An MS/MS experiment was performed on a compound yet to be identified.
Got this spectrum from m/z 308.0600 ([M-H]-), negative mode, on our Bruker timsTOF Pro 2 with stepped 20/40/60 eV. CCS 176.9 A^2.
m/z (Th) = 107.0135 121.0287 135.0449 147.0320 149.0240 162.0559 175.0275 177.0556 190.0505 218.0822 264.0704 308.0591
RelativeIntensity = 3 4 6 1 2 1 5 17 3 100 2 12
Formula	C14H15NO5S
Smiles	O=C(NC1(C(=O)O)CCSC1)c1ccc2c(c1)OCCO2
